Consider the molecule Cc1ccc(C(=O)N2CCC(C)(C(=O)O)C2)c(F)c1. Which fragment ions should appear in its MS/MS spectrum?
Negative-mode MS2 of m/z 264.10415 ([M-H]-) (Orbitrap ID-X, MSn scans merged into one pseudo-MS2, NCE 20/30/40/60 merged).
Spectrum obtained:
41.99824 21
81.03443 28
89.03950 619
92.05038 466
109.04569 999
174.09207 445
218.08173 45
220.11379 282
264.10358 603
